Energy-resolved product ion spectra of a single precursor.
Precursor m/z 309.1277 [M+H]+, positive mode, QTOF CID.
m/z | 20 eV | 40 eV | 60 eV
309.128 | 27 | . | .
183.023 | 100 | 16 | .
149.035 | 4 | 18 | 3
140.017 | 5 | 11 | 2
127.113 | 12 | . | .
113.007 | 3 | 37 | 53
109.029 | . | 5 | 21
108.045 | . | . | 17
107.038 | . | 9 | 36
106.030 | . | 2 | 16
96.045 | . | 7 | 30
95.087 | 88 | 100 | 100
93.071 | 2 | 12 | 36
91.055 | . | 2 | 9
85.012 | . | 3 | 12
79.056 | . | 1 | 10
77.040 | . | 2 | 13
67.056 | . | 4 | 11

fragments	149.035 C7H5N2O2+, 127.113 C8H15O+, 95.087 C7H11+, 93.071 C7H9+, 85.012 C4H5S+, 77.040 C6H5+, 67.056 C5H7+
formula	C15H20N2O3S
smiles	COCC1(CSc2nnc(-c3ccoc3C)o2)CCCC1
